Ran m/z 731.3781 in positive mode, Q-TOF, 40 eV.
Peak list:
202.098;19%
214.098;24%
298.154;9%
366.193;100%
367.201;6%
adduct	[2M+H]+
formula	C20H23N5O2
smiles	O=C(NCC1CCCOC1c1cn[nH]c1)c1cccc(Cn2ccnc2)c1
